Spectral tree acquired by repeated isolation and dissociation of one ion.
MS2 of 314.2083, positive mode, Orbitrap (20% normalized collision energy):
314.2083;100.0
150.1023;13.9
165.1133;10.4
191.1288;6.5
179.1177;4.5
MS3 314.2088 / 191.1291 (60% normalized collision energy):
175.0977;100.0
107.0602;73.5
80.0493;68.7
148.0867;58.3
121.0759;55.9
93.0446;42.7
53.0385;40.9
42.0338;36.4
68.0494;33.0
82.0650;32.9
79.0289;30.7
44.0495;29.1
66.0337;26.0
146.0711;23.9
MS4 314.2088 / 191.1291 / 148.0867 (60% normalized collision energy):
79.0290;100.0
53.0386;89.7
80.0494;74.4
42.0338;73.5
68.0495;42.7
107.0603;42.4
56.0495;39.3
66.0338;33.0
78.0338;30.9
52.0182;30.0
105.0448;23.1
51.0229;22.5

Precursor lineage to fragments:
C16H24N7+, minus C6H9N3 gives C10H15N4+, minus C2H5N gives C8H10N3+
Question: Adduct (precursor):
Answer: [M+H]+
Question: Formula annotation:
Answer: C16H23N7
Question: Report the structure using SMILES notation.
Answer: Cc1cc(N2CCN(c3ccc(N(C)C)nn3)CC2)nc(C)n1
